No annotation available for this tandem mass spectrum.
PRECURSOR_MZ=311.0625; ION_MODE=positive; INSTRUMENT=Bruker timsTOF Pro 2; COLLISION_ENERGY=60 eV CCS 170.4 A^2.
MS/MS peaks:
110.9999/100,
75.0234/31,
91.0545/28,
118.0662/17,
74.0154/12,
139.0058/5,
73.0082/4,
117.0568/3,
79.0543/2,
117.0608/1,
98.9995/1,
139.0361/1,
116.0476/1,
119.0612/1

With [M+H]+ as the ion type, we get M = 311.0625 - 1.0073 = 310.0552.
Only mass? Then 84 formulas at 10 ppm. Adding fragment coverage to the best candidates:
C9H12F2N4O4S +1.6 ppm, 100%
C12H14N4O2S2 -1.9 ppm, 100%
C14H15ClN2O2S +3.1 ppm, 100%
C12H11F5N2S -3.5 ppm, 100%
The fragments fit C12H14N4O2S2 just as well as C14H15ClN2O2S, but the true formula is C14H15ClN2O2S (+3.1 ppm, RDBE 8).
Observed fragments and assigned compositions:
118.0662 C8H8N+, loss of C6H8ClNO2S
110.9999 C6H4Cl+, loss of C8H12N2O2S
91.0545 C7H7+, loss of C7H9ClN2O2S; benzyl/tropylium
75.0234 C6H3+, loss of C8H13ClN2O2S
74.0154 C6H2+, loss of C8H14ClN2O2S
73.0082 C6H+, loss of C8H15ClN2O2S
Substructures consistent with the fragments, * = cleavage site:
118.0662 *CC(N)c1ccccc1
110.9999 *c1ccccc1Cl
91.0545 *C(*)c1ccccc1
75.0234 *c1ccccc1
The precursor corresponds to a C14H15ClN2O2S species with structure c1cccc(Cl)c1S(=O)(=O)NCC(N)c1ccccc1.
